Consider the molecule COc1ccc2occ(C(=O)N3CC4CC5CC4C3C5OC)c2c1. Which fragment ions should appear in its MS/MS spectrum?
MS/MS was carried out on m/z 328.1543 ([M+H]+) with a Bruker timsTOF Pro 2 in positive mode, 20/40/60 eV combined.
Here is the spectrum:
above 30% of base peak: 175.0397
5-30%: 119.0496	147.0446	160.0162	296.1288	328.1553
CCS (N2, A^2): 175.2
